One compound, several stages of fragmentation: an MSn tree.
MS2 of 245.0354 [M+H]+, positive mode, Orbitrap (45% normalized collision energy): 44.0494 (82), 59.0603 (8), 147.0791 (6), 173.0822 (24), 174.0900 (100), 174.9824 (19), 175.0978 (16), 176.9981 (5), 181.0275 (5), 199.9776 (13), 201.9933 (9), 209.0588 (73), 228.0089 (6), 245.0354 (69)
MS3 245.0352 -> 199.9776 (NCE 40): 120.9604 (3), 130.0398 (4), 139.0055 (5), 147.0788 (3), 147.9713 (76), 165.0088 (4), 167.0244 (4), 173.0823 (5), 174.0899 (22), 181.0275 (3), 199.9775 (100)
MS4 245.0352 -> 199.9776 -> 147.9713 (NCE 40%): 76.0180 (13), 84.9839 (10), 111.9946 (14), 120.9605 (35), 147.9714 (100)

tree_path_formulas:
C9H11Cl2N4+ -(C2H7N)-> C7H4Cl2N3+ -(C2N2)-> C5H4Cl2N+
1. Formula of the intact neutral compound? C9H10Cl2N4
2. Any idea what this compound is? apraclonidine
3. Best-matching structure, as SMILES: Nc1cc(Cl)c(NC2=NCCN2)c(Cl)c1
